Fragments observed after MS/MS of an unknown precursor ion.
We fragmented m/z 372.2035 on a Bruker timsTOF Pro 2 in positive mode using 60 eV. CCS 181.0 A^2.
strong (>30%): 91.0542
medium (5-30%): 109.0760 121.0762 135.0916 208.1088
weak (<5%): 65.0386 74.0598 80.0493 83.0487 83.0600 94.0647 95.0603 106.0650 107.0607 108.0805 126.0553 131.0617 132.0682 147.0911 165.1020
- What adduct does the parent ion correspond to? [M+H]+
- Which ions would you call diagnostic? 91.0542 = benzyl/tropylium
- What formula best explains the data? C19H25N5O3
- What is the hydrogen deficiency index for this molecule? 10
- Predicted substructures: amide, urea, benzene ring, pyrazole
- Structure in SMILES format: Cn1nccc1C1CC(NC(=O)NCC(=O)NCc2ccccc2)CCO1
